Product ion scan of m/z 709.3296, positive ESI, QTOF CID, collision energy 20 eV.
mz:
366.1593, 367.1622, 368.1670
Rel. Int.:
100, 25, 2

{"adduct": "[2M+Na]+", "formula": "C19H22FN3O2", "precursor_ion": "C38H44F2N6NaO4+", "fragments": "366.1593 C19H22FN3NaO2+"}
